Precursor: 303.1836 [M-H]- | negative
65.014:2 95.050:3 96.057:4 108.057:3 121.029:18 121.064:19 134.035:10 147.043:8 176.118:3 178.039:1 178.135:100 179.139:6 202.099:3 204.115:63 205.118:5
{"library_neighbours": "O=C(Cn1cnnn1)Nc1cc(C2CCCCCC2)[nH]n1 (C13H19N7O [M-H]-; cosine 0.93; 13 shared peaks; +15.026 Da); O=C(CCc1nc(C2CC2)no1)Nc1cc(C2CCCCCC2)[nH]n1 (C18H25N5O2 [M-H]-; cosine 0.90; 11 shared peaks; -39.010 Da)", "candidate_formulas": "C9H24N10S (+0.9 ppm), C16H24N4O2 (+3.1 ppm), C11H25ClN8 (+5.9 ppm), C15H28O6 (+7.5 ppm); 13 CHNOPSFCl formulas within 10 ppm", "formula": "C16H24N4O2", "fragments": "204.115 C11H14N3O-, 178.135 C10H16N3-, 134.035 C6H4N3O-", "smiles": "O=C(CN1CCCC1=O)Nc1cc(C2CCCCCC2)[nH]n1", "instrument": "Bruker timsTOF Pro 2", "collision_energy": "60 eV", "ccs": "185.8"}
